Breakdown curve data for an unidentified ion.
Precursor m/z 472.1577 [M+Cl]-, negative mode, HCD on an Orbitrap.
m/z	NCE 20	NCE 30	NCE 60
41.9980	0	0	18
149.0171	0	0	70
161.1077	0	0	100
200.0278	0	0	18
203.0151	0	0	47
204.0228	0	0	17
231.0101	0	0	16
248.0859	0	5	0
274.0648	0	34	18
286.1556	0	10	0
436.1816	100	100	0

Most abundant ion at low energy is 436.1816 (C23H26N5O2S-); at high energy it is 161.1077 (C10H13N2-).
Fragments: 436.1816 C23H26N5O2S-; 286.1556 C16H20N3O2-; 161.1077 C10H13N2-; 149.0171 C7H5N2S-; 41.9980 CNO-
Formula: C23H27N5O2S
Smiles: CCCC(NC(=O)c1cnc2snc(C)c2c1)C(=O)Nc1cccc(N2CCCC2)c1
